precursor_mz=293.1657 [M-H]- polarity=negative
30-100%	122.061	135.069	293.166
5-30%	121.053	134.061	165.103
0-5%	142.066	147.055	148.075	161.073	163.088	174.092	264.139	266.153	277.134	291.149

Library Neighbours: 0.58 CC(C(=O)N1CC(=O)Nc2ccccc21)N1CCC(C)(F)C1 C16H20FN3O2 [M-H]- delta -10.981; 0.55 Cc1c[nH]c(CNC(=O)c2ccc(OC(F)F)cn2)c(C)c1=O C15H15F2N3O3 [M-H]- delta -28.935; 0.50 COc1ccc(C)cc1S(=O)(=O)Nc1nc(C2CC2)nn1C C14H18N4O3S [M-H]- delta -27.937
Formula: C19H22N2O
Precursor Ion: C19H21N2O-
Fragments: 165.103 C9H13N2O-; 135.069 C8H9NO-; 122.061 C7H8NO-
Smiles: C#CCC(NCc1ncc(C)c(OC)c1C)c1ccccc1
Instrument: Bruker timsTOF Pro 2
Collision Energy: 20/40/60 eV combined
Ccs: 197.6
